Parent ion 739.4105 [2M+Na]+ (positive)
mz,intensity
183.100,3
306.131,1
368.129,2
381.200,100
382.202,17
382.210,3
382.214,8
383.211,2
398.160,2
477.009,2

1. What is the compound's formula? C18H26N6O2
2. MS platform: Bruker timsTOF Pro 2
3. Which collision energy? 40 eV
4. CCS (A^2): 261.1
